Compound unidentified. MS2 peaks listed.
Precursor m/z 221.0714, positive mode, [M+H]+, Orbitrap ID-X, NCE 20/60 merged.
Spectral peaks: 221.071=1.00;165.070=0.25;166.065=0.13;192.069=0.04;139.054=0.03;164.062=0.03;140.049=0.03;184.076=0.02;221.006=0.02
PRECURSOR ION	C14H9N2O+
FORMULA	C14H8N2O
SMILES	c12cccc3[nH]nc(c13)-c1ccccc1C2=O
